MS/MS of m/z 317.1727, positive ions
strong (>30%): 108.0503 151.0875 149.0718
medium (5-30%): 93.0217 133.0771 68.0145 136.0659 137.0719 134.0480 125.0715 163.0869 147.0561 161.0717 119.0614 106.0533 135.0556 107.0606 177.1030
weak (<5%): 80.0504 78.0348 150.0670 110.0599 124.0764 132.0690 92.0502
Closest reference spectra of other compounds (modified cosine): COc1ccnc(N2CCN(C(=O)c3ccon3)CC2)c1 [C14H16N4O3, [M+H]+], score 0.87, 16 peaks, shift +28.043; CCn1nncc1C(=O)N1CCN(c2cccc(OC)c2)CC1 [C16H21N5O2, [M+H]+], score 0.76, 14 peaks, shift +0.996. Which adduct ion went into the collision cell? [M+H]+. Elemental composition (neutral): C15H20N6O2. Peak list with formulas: 151.0875 C8H11N2O+, 149.0718 C8H9N2O+, 137.0719 C7H9N2O+, 136.0659 C7H8N2O+, 133.0771 C8H9N2+, 125.0715 C6H9N2O+, 93.0217 C3HN4+, 68.0145 C3H2NO+. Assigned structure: CCn1nncc1C(=O)N1CCN(c2cc(OC)ccn2)CC1. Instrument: Bruker timsTOF Pro 2. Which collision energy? 60 eV. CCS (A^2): 180.0.
